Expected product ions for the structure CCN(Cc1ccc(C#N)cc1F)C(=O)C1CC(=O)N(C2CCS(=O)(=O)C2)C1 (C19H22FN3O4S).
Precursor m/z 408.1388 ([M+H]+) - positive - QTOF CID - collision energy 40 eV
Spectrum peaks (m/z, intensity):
mass,Abund,Annotation
148.0435,1.000,C5H10NO2S+
134.0405,0.331,C8H5FN+
233.1088,0.327,C13H14FN2O+
179.0983,0.071,C10H12FN2+
138.0918,0.071,C8H12NO+
261.1041,0.067,C14H14FN2O2+
110.0602,0.048,C6H8NO+
314.1321,0.042,C17H20N3OS+
342.1609,0.025,C19H21FN3O2+
119.0163,0.024,C4H7O2S+
CCS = 195.5
